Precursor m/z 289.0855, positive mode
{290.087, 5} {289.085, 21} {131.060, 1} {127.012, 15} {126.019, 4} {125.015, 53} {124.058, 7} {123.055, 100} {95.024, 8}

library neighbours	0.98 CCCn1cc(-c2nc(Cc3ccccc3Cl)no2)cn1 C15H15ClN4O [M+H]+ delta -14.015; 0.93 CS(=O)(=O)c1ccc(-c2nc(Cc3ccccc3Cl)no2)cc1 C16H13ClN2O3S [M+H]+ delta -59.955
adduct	[M+H]+
candidate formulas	C6H15Cl2FN8 (+0.5 ppm), C14H13ClN4O (+1.5 ppm), C7H9F5N6O (+8.4 ppm), C9H10F6N4 (-9.5 ppm); 53 CHNOPSFCl formulas within 10 ppm
formula	C14H13ClN4O
smiles	n1oc(-c2cnn(CC)c2)nc1Cc1ccc(Cl)cc1
instrument	Bruker timsTOF Pro 2
collision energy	20 eV
ccs	168.4
